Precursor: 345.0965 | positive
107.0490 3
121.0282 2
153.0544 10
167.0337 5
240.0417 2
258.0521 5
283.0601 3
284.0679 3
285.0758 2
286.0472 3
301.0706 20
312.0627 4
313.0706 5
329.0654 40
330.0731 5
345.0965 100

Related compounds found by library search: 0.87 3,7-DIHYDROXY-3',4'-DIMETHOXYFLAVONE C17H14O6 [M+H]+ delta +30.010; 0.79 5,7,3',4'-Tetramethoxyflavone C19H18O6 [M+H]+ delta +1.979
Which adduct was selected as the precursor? [M+H]+
Give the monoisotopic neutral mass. 344.0896
Which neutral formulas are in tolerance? C19H15ClF2N2 (+0.1 ppm), C18H16O7 (-1.1 ppm), C11H13FN6O6 (+3.4 ppm), C10H22FN4O2PS2 (-4.0 ppm); 50 CHNOPSFCl formulas within 5 ppm
Neutral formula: C18H16O7
Which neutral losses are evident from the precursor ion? CH3 (a methyl radical) to 330.0731; CH4O (methanol) to 313.0706
What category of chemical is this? Phenylpropanoids and polyketides > Flavonoids
Predicted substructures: phenol, methoxy, benzene ring
What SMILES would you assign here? COc1cc(O)c2c(=O)c(O)c(-c3ccc(OC)c(OC)c3)oc2c1
Name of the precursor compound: Quercetin 3',4',7-trimethyl ether
Which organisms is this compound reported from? Dasiphora fruticosa
Which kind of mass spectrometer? Orbitrap ID-X, MSn scans merged into one pseudo-MS2
Which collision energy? stepped or merged NCE 20/40/45/60
